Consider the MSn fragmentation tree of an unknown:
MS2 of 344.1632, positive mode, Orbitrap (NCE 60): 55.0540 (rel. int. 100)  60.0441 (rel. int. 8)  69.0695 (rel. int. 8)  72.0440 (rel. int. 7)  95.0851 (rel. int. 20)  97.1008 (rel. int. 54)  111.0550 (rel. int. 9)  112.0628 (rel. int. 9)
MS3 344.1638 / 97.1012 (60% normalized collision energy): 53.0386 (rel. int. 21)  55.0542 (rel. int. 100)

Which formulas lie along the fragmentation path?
C15H26N3O4S+, minus C8H13N3O4S gives C7H13+
- Precursor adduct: [M+H]+
- Identify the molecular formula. C15H25N3O4S
- Structure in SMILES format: n1nc(C(=O)N(C)CC2CCCCC2)oc1C(C)(C)S(C)(=O)=O
